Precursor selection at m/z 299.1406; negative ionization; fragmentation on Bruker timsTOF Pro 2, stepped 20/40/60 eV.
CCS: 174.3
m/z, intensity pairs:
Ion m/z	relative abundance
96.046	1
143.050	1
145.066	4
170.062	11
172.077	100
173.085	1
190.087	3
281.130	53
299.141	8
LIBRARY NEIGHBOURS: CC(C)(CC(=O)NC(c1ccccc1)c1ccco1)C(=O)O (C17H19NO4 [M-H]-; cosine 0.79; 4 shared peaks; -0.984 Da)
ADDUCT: [M-H]-
NEUTRAL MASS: 300.1474
FORMULA: C17H20N2O3
NEUTRAL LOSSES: H2O (water) to 281.130
SMILES: c12ccccc1CC(O)(C(=O)NCc1c(C)noc1C)CC2
